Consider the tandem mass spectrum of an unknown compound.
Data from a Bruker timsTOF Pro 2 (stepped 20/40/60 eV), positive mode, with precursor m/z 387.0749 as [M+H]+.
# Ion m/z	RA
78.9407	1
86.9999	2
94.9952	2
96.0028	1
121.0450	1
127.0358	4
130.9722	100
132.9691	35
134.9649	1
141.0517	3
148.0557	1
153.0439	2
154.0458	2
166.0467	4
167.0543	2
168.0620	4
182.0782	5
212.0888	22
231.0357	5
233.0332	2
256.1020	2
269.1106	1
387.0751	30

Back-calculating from [M+H]+, 387.0749 - 1.0073 yields a neutral mass of 386.0676 Da.
formula_candidates=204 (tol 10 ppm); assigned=C17H17ClF2N2O2S; error=+2.3 ppm; rdbe=9
Assigned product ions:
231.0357 C9H12ClN2OS+, loss of C8H6F2O
212.0888 C11H12F2NO+, loss of C6H6ClNOS
182.0782 C10H10F2N+, loss of C7H8ClNO2S
168.0620 C9H8F2N+, loss of C8H10ClNO2S
166.0467 C9H6F2N+, loss of C8H12ClNO2S
127.0358 C7H5F2+, loss of C10H13ClN2O2S
Bond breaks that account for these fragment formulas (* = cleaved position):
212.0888 *CN1CCOC(c2ccc(F)cc2F)C1
127.0358 *C(*)c1ccc(F)cc1F
Everything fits O=C(CN1CCOC(c2ccc(F)cc2F)C1)NCc1ccc(Cl)s1, a C17H17ClF2N2O2S molecule.
